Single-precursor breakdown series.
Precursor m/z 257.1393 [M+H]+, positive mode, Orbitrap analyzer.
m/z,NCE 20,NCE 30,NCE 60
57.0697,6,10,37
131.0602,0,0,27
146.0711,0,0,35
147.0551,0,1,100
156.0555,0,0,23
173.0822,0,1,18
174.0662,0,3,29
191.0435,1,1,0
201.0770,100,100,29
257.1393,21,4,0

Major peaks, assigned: 201.0770 C10H9N4O+, 173.0822 C9H9N4+, 57.0697 C4H9+. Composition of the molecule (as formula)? C14H16N4O. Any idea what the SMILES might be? CC(C)(C)n1cc(-c2cccc3[nH]c(=O)[nH]c23)cn1.
